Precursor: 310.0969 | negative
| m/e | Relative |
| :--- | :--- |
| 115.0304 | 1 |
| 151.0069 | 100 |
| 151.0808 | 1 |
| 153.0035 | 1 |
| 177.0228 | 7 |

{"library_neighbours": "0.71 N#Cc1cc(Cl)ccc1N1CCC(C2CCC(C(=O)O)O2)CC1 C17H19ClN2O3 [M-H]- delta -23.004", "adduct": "[M-H]-", "candidate_formulas": "C14H18ClN3O3 (+1.6 ppm), C12H14F5N3O (-4.9 ppm), C14H18ClF4N (-7.1 ppm), C17H14FN3O2 (-9.1 ppm); 39 CHNOPSFCl formulas within 10 ppm", "formula": "C14H18ClN3O3", "fragments": "151.0069 C7H4ClN2-", "smiles": "COCCN(CCOC)C(=O)c1n[nH]c2ccc(Cl)cc12", "instrument": "Bruker timsTOF Pro 2", "collision_energy": "40 eV", "ccs": "173.6"}
